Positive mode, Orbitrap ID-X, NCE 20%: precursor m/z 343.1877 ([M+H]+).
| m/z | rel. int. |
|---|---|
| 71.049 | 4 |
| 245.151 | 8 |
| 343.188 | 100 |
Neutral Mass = 342.1804
Formula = C17H22N6O2
Smiles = Cc1cnn(-c2cc(N3CCN(C(=O)C4CCCO4)CC3)ncn2)c1
